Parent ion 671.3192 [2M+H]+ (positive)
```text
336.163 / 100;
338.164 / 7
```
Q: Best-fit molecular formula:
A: C18H25NO3S
Q: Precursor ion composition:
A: C36H51N2O6S2+
Q: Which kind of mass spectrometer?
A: Bruker timsTOF Pro 2
Q: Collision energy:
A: 40 eV
Q: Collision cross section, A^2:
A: 261.8
